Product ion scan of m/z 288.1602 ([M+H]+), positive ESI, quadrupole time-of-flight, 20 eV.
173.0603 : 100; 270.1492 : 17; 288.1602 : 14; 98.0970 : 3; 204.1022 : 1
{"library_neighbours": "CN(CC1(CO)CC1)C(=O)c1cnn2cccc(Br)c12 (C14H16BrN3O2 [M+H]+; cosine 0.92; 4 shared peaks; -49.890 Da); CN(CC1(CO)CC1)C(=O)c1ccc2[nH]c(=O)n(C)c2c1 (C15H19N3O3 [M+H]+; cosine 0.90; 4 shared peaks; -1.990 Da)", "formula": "C17H21NO3", "smiles": "c12ccccc1c(C(=O)N(C)CC1CC(O)C1)c(CC)o2"}
